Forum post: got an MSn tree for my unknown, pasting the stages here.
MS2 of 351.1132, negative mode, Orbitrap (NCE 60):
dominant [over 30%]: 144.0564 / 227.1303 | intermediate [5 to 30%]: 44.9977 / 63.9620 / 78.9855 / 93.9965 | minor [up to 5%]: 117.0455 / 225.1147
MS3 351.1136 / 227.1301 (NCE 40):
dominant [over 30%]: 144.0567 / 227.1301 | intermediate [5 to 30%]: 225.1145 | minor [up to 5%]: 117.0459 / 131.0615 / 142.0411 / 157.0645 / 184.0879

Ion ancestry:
C15H19N4O4S-, minus C2H4O4S gives C13H15N4-
Adduct	[M+HCOO]-
Formula	C14H18N4O2S
Smiles	CS(=O)(=O)N1CCC(CNc2ncnc3ccccc23)C1
